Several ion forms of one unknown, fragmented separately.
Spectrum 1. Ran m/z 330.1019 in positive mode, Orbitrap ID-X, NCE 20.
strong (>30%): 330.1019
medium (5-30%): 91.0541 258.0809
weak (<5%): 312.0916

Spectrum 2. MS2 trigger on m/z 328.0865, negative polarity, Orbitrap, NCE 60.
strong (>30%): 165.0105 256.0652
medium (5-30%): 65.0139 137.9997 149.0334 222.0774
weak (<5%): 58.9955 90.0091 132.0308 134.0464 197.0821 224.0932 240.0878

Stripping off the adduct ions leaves 329.0946 from 330.1019 as [M+H]+, 329.0938 from 328.0865 as [M-H]-.
Q: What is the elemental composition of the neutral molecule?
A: C15H15N5O2S
Q: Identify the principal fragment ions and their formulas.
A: from the [M-H]- precursor, 256.0652 C12H10N5S-, 222.0774 C12H8N5-, 58.9955 C2H3S-
Q: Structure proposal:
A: CC(Sc1nc2c(N)ncnc2n1Cc1ccccc1)C(=O)O
